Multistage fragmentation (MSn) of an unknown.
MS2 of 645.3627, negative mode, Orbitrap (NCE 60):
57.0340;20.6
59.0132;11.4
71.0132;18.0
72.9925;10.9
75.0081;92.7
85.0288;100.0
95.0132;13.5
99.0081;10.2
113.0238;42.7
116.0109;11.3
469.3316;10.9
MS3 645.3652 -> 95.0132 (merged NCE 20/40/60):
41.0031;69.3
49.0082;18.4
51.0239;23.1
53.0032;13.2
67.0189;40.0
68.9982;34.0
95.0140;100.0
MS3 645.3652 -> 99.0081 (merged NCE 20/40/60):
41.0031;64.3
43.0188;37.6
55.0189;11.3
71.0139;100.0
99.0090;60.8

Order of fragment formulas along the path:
C36H53O10- -(C31H50O8)-> C5H3O2-
C36H53O10- -(C32H50O7)-> C4H3O3-
Adduct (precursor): [M-H]-. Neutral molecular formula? C36H54O10. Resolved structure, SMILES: CC1(C(=O)O)CCC2(C)CCC3(C)C(=CC(=O)C4C5(C)CCC(OC6OC(C(=O)O)C(O)C(O)C6O)C(C)(C)C5CCC43C)C2C1. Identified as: Monoglucuronylglycyrrhetinic acid. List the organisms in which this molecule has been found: Glycyrrhiza uralensis, Glycyrrhiza inflata, Glycyrrhiza glabra.
